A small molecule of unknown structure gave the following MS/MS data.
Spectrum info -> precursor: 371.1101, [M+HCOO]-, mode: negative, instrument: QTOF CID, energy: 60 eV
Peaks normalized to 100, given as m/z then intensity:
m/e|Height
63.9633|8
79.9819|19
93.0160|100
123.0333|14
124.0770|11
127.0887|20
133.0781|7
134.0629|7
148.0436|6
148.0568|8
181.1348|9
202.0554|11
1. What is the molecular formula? C12H20F2N2O4S
2. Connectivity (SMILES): CCS(=O)(=O)N1CCCC(C(=O)N2CC(O)(C(F)F)C2)C1
3. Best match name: 3-(difluoromethyl)-1-[1-(ethanesulfonyl)piperidine-3-carbonyl]azetidin-3-ol
